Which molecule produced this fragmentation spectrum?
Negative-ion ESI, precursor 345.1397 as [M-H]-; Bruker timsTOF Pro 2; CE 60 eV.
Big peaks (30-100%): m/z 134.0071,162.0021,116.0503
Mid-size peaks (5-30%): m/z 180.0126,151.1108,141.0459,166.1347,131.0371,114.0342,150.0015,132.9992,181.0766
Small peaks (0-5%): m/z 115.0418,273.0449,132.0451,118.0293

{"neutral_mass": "346.1463", "fragments": "162.0021 C8H4NOS-; 134.0071 C7H4NS-; 116.0503 C8H6N-", "formula": "C17H22N4O2S", "name": "5-cyano-N-[3-(2,2-dimethylpropyl)-1-methyl-1H-pyrazol-5-yl]-2-methylbenzene-1-sulfonamide", "smiles": "Cc1ccc(C#N)cc1S(=O)(=O)Nc1cc(CC(C)(C)C)nn1C"}
